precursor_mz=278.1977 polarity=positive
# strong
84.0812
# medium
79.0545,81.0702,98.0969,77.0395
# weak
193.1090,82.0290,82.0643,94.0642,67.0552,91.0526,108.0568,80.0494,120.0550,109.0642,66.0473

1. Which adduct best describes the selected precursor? [M+H]+
2. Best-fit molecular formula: C14H23N5O
3. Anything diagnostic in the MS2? 84.0812 = tetrahydropyridinium (piperidine type)
4. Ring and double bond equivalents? 6
5. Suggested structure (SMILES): CC(N)(C(=O)N1CCCC(Cn2cncn2)C1)C1CC1
6. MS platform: Bruker timsTOF Pro 2
7. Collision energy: 60 eV
8. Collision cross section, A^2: 160.0
